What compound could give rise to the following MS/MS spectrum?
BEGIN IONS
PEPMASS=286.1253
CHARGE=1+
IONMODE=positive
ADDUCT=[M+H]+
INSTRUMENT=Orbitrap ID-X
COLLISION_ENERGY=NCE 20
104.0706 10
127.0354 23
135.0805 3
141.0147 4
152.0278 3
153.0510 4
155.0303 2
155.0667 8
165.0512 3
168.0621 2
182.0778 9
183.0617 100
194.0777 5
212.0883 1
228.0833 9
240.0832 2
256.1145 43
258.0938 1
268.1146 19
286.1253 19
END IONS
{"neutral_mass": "285.1176", "precursor_ion": "C14H18F2NO3+", "fragments": "268.1146 C14H16F2NO2+, 256.1145 C13H16F2NO2+, 183.0617 C10H9F2O+, 127.0354 C7H5F2+, 104.0706 C4H10NO2+", "neutral_losses": "H2O (water) to 268.1146; CH2O (formaldehyde) to 256.1145", "formula": "C14H17F2NO3", "rdbe": "6", "groups": "ester, secondary amine, benzene ring, aryl fluoride", "smiles": "Fc1cc(C2OCCC2NCC(=O)OCC)ccc1F"}
